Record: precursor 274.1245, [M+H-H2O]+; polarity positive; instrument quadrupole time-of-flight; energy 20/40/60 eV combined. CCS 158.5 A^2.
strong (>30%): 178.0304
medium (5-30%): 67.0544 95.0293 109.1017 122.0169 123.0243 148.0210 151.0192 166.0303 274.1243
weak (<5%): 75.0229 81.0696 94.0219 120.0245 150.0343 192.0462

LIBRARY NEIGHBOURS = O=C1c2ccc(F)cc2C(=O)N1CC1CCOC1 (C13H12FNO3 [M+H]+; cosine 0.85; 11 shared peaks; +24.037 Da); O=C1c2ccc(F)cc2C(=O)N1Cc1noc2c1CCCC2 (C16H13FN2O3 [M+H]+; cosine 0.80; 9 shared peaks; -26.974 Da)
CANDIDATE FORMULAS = C8H20ClF2N5O2 (+1.5 ppm), C16H18FNO3 (+2.5 ppm), C13H23Cl2N3 (+3.0 ppm), C12H17N7S (+4.0 ppm), C10H20F3NO5 (-5.4 ppm); 23 CHNOPSFCl formulas within 10 ppm
FORMULA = C16H18FNO3
SMILES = O=C1c2ccc(F)cc2C(=O)N1CC(O)CC1CCCC1
